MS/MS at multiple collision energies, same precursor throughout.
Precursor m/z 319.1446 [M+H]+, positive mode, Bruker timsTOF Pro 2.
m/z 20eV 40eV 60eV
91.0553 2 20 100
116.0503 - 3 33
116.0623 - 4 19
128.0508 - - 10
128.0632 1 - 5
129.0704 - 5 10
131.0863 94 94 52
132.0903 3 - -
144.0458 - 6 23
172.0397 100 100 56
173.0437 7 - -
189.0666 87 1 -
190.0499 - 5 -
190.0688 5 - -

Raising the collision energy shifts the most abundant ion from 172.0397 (C10H6NO2+) to 91.0553 (C7H7+).
Proposed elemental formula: C20H18N2O2
Deduced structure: CC1Cc2ccccc2C1NC(=O)c1c[nH]c2ccccc2c1=O
